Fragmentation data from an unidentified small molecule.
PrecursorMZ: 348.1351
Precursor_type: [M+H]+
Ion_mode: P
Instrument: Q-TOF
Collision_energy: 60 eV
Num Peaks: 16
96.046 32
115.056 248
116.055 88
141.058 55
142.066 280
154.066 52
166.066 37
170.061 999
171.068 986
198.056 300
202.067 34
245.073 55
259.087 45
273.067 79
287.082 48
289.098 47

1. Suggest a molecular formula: C20H17N3O3
2. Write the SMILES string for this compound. CNC(=O)c1cccc(NC(=O)c2cccc(Oc3ccncc3)c2)c1
